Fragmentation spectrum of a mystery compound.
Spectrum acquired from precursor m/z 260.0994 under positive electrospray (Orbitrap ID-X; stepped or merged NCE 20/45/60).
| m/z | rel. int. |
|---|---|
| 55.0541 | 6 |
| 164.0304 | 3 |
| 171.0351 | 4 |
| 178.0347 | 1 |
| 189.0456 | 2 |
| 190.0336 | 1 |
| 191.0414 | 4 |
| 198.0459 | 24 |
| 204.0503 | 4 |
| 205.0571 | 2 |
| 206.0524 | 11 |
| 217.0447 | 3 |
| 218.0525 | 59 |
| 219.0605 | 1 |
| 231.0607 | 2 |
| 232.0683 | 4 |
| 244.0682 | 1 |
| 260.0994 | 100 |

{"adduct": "[M+H]+", "formula": "C14H11F2N3", "smiles": "N#Cc1cnc2c(F)cc(F)cc2c1N1CCCC1"}
